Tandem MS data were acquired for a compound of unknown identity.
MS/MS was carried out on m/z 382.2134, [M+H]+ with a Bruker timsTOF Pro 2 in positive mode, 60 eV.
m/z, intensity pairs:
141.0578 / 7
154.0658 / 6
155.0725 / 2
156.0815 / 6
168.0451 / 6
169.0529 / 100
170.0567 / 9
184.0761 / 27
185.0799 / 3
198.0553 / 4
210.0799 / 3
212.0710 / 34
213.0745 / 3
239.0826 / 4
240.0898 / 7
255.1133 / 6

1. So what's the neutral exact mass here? 381.2052
2. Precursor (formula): C22H28N3O3+
3. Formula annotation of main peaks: 240.0898 C14H12N2O2+; 212.0710 C13H10NO2+; 184.0761 C12H10NO+; 169.0529 C11H7NO+; 141.0578 C10H7N+
4. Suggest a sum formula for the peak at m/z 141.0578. C10H7N+
5. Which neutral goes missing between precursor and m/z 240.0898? C8H16NO
6. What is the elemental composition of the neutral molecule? C22H27N3O3
7. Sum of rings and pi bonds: 11
8. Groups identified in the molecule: amide, lactam, methoxy, benzene ring, pyridine, piperazine
9. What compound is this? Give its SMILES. C(C)CN1CCN(C(=O)c2ccc(OC)c(-c3ccccn3)c2)C(C)(C)C1=O
